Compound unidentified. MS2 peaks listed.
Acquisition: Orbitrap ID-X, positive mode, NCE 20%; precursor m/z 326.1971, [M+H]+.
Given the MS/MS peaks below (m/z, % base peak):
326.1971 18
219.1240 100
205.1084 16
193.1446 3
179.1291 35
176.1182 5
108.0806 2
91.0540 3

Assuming [M+H]+, subtracting the adduct gives 326.1971 - 1.0073 = 325.1898 Da for the neutral.
Exam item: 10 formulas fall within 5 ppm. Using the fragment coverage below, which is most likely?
C18H31NS2 +0.1 ppm, 74%
C18H23N5O -1.3 ppm, 100%
C10H25ClFN9 -2.2 ppm, 70%
C15H32FNOS2 -3.4 ppm, 70%
C15H24FN5O2 -4.9 ppm, 100%
Coverage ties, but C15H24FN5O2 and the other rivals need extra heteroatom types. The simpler C18H23N5O is right (-1.3 ppm; RDBE 10).
What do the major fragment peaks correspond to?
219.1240 C11H15N4O+, loss of C7H9N
205.1084 C10H13N4O+, loss of C8H11N
179.1291 C9H15N4+, loss of C9H9NO
176.1182 C10H14N3+, loss of C8H10N2O
91.0540 C7H7+, loss of C11H17N5O; benzyl/tropylium
Product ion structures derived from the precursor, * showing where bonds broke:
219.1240 *C(=O)NCC1CCN(c2ncccn2)CC1
176.1182 *CC1CCN(c2ncccn2)CC1
91.0540 *Cc1ccccc1
Annotation: O=C(NCc1ccccc1)NCC1CCN(c2ncccn2)CC1, C18H23N5O
